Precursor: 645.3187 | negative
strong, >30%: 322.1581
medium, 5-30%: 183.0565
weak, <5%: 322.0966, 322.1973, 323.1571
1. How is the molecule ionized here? [2M-H]-
2. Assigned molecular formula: C19H21N3O2
3. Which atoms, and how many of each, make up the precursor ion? C38H41N6O4-
4. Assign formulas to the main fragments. 322.1581 C19H20N3O2-; 183.0565 C11H7N2O-
5. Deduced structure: CC1CCC(NC(=O)Cn2cc(C#N)c(=O)c3ccccc32)CC1
6. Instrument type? Bruker timsTOF Pro 2
7. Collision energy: 20 eV
8. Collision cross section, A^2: 255.1
